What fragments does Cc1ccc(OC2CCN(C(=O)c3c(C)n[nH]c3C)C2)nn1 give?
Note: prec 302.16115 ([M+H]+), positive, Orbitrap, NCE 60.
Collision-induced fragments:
151.08641 4
123.05500 100
111.05501 6
96.04407 9
70.06484 10
68.04919 5
